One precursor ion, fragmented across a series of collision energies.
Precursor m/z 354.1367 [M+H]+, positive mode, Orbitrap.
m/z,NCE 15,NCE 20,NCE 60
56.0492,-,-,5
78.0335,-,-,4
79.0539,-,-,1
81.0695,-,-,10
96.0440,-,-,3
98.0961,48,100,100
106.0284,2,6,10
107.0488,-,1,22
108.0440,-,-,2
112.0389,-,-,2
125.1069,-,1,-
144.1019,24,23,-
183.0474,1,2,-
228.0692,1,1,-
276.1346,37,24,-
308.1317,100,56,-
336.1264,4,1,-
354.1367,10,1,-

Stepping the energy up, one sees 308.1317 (C16H22NO3S+) lose its lead to 98.0961 (C6H12N+).
Formula: C17H23NO5S
Structure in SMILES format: CCS(=O)(=O)c1ccc(CC(=O)NC2(C(=O)O)CCCCC2)cc1
